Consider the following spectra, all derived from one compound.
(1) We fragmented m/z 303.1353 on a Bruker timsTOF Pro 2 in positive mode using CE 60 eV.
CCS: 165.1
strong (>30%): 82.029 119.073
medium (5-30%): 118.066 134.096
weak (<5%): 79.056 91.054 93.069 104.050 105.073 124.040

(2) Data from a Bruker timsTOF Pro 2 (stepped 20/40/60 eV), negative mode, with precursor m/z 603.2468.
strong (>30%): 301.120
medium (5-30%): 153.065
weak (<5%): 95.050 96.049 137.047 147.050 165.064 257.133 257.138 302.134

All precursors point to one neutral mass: 302.1280 from 303.1353 as [M+H]+; 302.1270 from 603.2468 as [2M-H]-.
Formula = C16H18N2O4
Fragments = from the [M+H]+ precursor, 134.096 C9H12N+; 124.040 C6H6NO2+; 119.073 C8H9N+; 118.066 C8H8N+; 82.029 C4H4NO+
Name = 2-[1-(3,5-dimethyl-1,2-oxazol-4-yl)-N-methylformamido]-3-phenylpropanoic acid
Smiles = Cc1noc(C)c1C(=O)N(C)C(Cc1ccccc1)C(=O)O
